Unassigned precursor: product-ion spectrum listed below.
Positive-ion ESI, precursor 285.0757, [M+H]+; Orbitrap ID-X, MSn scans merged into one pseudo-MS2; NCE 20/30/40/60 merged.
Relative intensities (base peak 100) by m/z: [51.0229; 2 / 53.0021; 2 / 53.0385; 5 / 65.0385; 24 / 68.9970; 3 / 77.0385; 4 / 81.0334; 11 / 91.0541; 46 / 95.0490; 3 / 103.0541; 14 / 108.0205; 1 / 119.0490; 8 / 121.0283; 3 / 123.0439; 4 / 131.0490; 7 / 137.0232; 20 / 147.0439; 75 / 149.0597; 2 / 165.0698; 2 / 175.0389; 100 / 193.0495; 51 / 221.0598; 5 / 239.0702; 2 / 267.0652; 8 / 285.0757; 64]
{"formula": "C16H12O5", "smiles": "O=C1C(=Cc2ccc(O)c(O)c2)COc2cc(O)ccc21", "name": "Sappanone a"}
